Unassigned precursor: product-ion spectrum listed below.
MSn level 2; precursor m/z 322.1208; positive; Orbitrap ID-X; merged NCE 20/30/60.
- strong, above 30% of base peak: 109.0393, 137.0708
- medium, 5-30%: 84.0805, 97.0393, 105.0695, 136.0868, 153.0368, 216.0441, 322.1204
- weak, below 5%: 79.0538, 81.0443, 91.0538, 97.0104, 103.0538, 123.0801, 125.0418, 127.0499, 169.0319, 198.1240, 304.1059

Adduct [M+H]+ -> M = 322.1208 - 1.0073 = 321.1135 Da
Accurate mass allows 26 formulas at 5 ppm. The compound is C15H19N3O3S (-3.7 ppm, 8 rings plus double bonds).
Fragment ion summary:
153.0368 C8H9OS+, loss of C7H11N3O2
137.0708 C7H9N2O+, loss of C8H11NO2S
136.0868 C7H10N3+, loss of C8H10O3S
125.0418 C7H9S+, loss of C8H11N3O3
109.0393 C5H5N2O+, loss of C10H15NO2S
105.0695 C8H9+, loss of C7H11N3O3S
97.0393 C4H5N2O+, loss of C11H15NO2S
Cleaved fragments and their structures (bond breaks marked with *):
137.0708 *CCCn1ncccc1=O
109.0393 *Cn1ncccc1=O
105.0695 *c1ccc(C)cc1C
97.0393 *n1ncccc1=O
We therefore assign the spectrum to c1c(C)ccc(S(=O)(=O)NCCCn2ncccc2=O)c1C, a compound of formula C15H19N3O3S.
